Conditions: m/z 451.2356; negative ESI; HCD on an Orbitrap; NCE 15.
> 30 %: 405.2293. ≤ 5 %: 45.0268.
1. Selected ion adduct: [M+HCOO]-
2. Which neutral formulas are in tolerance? C17H35F4N2O2P (+0.4 ppm), C19H33F3N4S (-1.0 ppm), C24H30N4O2 (+1.3 ppm), C16H34N6O4S (+2.9 ppm), C19H30F4N4O (+4.5 ppm); 29 CHNOPSFCl formulas within 5 ppm
3. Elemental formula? C24H30N4O2
4. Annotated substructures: amide, benzene ring, indole, piperidine
5. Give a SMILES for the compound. Cc1ccc2[nH]cc(CCNC(=O)C3CCCN(C(=O)c4[nH]c(C)cc4C)C3)c2c1
6. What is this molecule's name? 1-(3,5-DIMETHYL-1H-PYRROLE-2-CARBONYL)-N-[2-(5-METHYL-1H-INDOL-3-YL)ETHYL]PIPERIDINE-3-CARBOXAMIDE
